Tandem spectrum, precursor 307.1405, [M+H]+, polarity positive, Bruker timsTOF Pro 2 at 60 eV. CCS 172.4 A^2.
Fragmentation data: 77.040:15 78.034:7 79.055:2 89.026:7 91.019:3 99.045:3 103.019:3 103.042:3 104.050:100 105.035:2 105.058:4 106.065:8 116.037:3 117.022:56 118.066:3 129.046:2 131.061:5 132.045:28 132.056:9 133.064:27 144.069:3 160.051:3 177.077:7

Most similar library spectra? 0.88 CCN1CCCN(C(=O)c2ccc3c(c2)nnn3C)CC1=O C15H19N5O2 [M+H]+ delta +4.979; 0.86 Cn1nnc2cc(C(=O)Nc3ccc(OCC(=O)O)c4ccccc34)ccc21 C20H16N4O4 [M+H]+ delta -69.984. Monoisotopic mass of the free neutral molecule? 306.1328. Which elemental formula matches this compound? C14H18N4O4. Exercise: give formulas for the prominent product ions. 177.077 C8H9N4O+, 160.051 C8H6N3O+, 132.056 C7H6N3+, 99.045 C5H7O2+, 77.040 C6H5+. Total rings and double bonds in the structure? 8. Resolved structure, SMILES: COCC(C)(CC(=O)O)NC(=O)c1ccc2c(c1)nnn2C.
